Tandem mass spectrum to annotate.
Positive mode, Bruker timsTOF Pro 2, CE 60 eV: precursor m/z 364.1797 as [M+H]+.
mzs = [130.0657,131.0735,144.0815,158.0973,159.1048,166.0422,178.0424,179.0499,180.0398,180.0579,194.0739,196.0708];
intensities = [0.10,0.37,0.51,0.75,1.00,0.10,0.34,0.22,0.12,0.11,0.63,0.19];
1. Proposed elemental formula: C19H26ClN3O2
2. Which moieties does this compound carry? amide, aniline nitrogen, benzene ring, piperidine, aryl chloride
3. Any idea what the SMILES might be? CC(=O)NC1CCCN(C(=O)CN2CCCc3ccc(Cl)c(C)c32)C1
4. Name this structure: N-{1-[2-(7-chloro-8-methyl-1,2,3,4-tetrahydroquinolin-1-yl)acetyl]piperidin-3-yl}acetamide
